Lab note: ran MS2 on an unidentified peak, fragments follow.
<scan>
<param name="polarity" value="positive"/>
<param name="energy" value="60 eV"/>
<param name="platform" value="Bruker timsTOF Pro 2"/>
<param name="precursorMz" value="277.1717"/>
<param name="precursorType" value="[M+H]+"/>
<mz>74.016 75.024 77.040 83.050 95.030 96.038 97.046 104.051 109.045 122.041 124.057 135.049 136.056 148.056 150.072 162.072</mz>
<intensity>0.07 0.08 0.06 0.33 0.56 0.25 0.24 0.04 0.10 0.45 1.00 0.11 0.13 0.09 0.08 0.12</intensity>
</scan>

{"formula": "C16H21FN2O", "rdbe": "7", "smiles": "c1(F)ccc(N2CCC(NC(=O)C3CC3C)CC2)cc1"}
